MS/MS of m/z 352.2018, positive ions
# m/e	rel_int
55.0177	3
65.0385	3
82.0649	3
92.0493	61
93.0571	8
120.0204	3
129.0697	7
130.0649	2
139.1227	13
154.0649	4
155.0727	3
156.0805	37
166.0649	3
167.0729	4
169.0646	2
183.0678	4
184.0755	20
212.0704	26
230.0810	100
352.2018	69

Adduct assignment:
[M+H]+
Formula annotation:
C21H25N3O2
Parent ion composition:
C21H26N3O2+
2D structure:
O=C(c1cccc(OCc2cccnc2)c1)N1CCC2CNCC2CC1
MS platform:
Orbitrap ID-X
Which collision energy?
NCE 20/45/60 merged
